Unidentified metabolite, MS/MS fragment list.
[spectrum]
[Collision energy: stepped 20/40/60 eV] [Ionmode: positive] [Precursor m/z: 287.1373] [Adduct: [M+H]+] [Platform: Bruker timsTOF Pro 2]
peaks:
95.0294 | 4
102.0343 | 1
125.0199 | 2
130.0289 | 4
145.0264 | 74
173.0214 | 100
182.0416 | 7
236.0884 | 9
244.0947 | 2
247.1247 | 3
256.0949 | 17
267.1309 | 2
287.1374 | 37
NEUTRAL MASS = 286.1293
PRECURSOR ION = C14H18F3N2O+
FRAGMENTS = 256.0949 C13H13F3NO+, 236.0884 C13H12F2NO+, 182.0416 C9H6F2NO+, 173.0214 C8H4F3O+, 145.0264 C7H4F3+, 130.0289 C8H4NO+
NEUTRAL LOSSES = CH5N (methylamine) to 256.0949
FORMULA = C14H17F3N2O
RDBE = 6
GROUPS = amide, secondary amine, benzene ring, piperidine, trifluoromethyl
SMILES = CNC1CCN(C(=O)c2ccccc2C(F)(F)F)CC1
